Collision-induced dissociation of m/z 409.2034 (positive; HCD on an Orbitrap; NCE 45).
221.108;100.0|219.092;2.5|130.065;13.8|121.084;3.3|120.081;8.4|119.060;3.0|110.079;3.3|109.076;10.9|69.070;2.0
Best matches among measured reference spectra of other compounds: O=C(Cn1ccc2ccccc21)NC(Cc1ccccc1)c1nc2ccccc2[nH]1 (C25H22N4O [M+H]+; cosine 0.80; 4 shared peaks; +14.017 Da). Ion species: [M+H]+. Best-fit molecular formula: C26H24N4O. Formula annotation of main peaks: 221.108 C15H13N2+, 130.065 C9H8N+, 120.081 C8H10N+. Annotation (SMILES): O=C(CCn1ccc2ccccc21)NC(Cc1ccccc1)c1nc2ccccc2[nH]1.
